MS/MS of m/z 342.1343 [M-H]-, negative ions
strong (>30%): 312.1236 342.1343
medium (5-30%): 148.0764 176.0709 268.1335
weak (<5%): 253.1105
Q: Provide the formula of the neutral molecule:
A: C19H21NO5
Q: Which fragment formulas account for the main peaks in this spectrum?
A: 312.1236 C18H18NO4-, 268.1335 C17H18NO2-, 253.1105 C16H15NO2-, 176.0709 C10H10NO2-, 148.0764 C9H10NO-
Q: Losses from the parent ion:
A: CH2O (formaldehyde) to 312.1236
Q: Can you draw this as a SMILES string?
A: COc1ccc(C(CO)N(C)C(=O)c2cc(C(=O)O)ccc2C)cc1
Q: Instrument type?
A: Orbitrap ID-X
Q: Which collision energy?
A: NCE 20
